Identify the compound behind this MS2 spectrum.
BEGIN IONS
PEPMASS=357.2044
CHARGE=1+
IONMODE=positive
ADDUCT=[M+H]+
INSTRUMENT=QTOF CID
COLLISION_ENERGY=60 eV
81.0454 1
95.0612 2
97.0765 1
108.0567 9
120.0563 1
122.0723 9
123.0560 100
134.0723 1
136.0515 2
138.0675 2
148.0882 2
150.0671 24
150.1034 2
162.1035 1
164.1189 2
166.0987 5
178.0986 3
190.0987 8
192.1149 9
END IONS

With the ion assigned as [M+H]+, the free molecule has mass 357.2044 - 1.0073 = 356.1971.
Mass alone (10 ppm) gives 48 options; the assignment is C18H24N6O2, error +2.9 ppm, RDBE 10.
Main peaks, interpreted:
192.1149 C10H14N3O+, loss of C8H11N3O
190.0987 C10H12N3O+, loss of C8H13N3O
166.0987 C8H12N3O+, loss of C10H13N3O
150.0671 C7H8N3O+, loss of C11H17N3O
123.0560 C6H7N2O+, loss of C12H18N4O
122.0723 C6H8N3+, loss of C12H17N3O2
108.0567 C5H6N3+, loss of C13H19N3O2
With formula C18H24N6O2, the structure that explains the spectrum is C1C(c2ccnc(N3CCCC3)n2)OCCN1C(=O)c1cc(C)nn1C.
